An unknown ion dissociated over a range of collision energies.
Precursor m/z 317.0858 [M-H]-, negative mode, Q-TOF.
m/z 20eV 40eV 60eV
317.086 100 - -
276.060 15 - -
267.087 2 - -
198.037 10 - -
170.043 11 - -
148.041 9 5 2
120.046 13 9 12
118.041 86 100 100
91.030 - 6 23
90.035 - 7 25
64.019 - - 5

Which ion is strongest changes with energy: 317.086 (C15H11F2N4O2-) at the low end, 118.041 (C6H4N3-) at the high end.
Proposed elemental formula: C15H12F2N4O2
What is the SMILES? O=C(NCc1cccc(OC(F)F)c1)c1cnn2ncccc12
